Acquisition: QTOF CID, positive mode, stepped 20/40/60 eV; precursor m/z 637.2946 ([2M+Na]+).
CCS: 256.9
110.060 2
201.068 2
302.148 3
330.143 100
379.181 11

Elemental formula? C15H21N3O4
Product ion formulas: 330.143 C15H21N3NaO4+
Which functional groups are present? amide; lactam; alcohol; methoxy; pyridine
Connectivity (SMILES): COc1ccc(N(C)C(=O)CN2CCCCC(O)C2=O)cn1
